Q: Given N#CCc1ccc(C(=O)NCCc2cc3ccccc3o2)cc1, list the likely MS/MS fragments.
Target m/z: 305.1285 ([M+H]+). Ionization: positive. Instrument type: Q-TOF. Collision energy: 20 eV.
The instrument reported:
117.070 : 10 C9H9+
144.045 : 25 C9H6NO+
145.065 : 100 C10H9O+
161.072 : 71 C9H9N2O+
305.129 : 5 C19H17N2O2+
